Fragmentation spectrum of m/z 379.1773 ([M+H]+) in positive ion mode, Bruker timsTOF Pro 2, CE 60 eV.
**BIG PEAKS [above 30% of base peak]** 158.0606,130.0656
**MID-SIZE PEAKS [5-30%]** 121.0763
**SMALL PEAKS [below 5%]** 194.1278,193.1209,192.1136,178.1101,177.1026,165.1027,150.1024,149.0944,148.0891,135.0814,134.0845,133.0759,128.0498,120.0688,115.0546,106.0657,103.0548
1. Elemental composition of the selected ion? C21H23N4O3+
2. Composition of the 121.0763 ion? C7H9N2+
3. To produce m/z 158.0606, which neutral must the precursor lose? C11H15N3O2
4. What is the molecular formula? C21H22N4O3
5. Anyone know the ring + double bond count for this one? 13
6. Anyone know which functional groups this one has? amide, aniline nitrogen, benzene ring, pyridine, morpholine
7. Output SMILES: O=C(Cc1cc2ccccc2[nH]c1=O)NCc1ccnc(N2CCOCC2)c1
8. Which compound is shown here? N-{[2-(morpholin-4-yl)pyridin-4-yl]methyl}-2-(2-oxo-1,2-dihydroquinolin-3-yl)acetamide
